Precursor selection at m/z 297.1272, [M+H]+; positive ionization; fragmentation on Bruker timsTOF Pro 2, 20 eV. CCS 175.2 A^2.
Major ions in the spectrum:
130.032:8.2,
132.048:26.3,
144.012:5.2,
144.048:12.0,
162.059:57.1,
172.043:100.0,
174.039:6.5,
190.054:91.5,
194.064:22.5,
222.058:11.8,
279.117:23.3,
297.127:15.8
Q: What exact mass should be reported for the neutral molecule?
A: 296.1195
Q: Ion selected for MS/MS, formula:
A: C14H21N2O3S+
Q: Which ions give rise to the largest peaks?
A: 279.117 C14H19N2O2S+; 222.058 C11H12NO2S+; 194.064 C10H12NOS+; 190.054 C7H12NO3S+; 172.043 C7H10NO2S+; 162.059 C6H12NO2S+; 144.048 C6H10NOS+; 132.048 C5H10NOS+
Q: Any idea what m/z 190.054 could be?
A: C7H12NO3S+
Q: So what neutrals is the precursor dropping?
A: H2O (water) to 279.117
Q: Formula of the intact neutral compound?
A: C14H20N2O3S
Q: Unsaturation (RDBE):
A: 6
Q: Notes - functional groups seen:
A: amide; alcohol; thioether; benzene ring
Q: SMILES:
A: Cc1ccc(NC(=O)CSCC(=O)NCCCO)cc1
